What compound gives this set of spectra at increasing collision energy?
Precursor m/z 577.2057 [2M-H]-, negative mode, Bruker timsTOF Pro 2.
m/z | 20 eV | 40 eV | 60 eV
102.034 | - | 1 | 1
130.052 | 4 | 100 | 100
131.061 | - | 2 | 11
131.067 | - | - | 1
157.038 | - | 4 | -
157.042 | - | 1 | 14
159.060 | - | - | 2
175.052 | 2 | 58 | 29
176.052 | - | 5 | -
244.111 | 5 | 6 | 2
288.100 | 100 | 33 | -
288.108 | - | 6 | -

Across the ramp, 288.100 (C14H14N3O4-) is the base peak at the low end and 130.052 (C5H8NO3-) at the high end.
1. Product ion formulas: 288.100 C14H14N3O4-; 157.042 C9H5N2O-; 131.061 C8H7N2-; 130.052 C5H8NO3-
2. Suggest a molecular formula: C14H15N3O4
3. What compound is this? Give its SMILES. O=C(O)C1COCCN1C(=O)Cc1cnn2ccccc12
